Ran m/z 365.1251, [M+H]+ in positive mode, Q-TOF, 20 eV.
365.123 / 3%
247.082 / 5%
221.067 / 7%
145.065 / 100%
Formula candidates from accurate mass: C11H18ClFN8O3 (+1.0 ppm), C19H16N4O4 (+1.8 ppm), C14H14F2N8O2 (-8.1 ppm); 112 CHNOPSFCl formulas within 10 ppm
Elemental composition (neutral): C19H16N4O4
2D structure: CC(c1cc2ccccc2o1)N(C)C(=O)c1n[nH]c2ccc([N+](=O)[O-])cc12
